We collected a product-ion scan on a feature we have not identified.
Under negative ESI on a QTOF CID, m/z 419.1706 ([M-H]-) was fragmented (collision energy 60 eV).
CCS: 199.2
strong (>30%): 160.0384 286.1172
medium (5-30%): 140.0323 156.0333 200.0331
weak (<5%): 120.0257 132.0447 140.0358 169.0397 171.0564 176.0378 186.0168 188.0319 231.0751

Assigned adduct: [M-H]-. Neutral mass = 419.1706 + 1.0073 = 420.1779 Da.
Entry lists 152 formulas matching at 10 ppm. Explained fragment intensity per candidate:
C22H27F2N2O2P +0.1 ppm, 99%
C16H21FN10O3 -0.8 ppm, 100%
C21H23F3N4O2 +1.3 ppm, 100%
C19H20N10O2 +1.9 ppm, 98%
Coverage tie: C21H23F3N4O2 and C16H21FN10O3. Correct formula C21H23F3N4O2, mass error +1.3 ppm, RDBE 11.
Fragments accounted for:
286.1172 C13H15F3N3O-, loss of C8H7NO
200.0331 C9H5F3NO-, loss of C12H17N3O
186.0168 C8H3F3NO-, loss of C13H19N3O
171.0564 C10H7N2O-, loss of C11H15F3N2O
160.0384 C7H5F3N-, loss of C14H17N3O2
140.0323 C7H4F2N-, loss of C14H18FN3O2
120.0257 C7H3FN-, loss of C14H19F2N3O2
Fragment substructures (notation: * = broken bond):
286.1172 *N1CCN(CC(=O)Nc2ccccc2C(F)(F)F)CC1
200.0331 *CC(=O)Nc1ccccc1C(F)(F)F
186.0168 *C(=O)Nc1ccccc1C(F)(F)F
160.0384 *Nc1ccccc1C(F)(F)F
The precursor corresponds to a C21H23F3N4O2 species with structure O=C(CN1CCN(C(=O)NCc2ccccc2)CC1)Nc1ccccc1C(F)(F)F.
